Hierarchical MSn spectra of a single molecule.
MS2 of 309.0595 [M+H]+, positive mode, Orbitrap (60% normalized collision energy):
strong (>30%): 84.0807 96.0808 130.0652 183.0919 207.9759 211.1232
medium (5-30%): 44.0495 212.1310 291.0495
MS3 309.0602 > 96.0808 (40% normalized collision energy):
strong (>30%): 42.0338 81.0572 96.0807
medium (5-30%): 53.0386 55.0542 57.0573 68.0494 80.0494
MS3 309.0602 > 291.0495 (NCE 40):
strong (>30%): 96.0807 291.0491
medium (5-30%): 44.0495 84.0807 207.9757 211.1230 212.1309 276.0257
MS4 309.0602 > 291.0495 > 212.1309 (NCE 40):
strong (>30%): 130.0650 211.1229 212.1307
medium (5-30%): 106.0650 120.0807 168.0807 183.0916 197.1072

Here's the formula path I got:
C14H18BrN2O+ -(C8H8BrNO)-> C6H10N+
C14H18BrN2O+ -(H2O)-> C14H16BrN2+ -(Br)-> C14H16N2+
{"formula": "C14H17BrN2O", "smiles": "C1CCC(C(O)c2c[nH]c3ccc(Br)cc23)N1C"}
